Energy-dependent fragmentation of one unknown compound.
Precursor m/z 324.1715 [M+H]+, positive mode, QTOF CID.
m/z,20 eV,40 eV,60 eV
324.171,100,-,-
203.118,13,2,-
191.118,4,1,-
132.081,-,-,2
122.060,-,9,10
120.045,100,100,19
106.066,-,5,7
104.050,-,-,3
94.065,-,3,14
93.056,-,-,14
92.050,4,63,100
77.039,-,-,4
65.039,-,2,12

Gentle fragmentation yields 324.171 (C19H22N3O2+) as the main ion, while stronger fragmentation makes 92.050 (C6H6N+) the main ion.
{"fragments": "203.118 C12H15N2O+; 120.045 C7H6NO+; 94.065 C6H8N+; 92.050 C6H6N+; 65.039 C5H5+", "formula": "C19H21N3O2", "smiles": "CCN(C(=O)c1ccc(C)nc1)C1CCN(c2ccccc2)C1=O"}
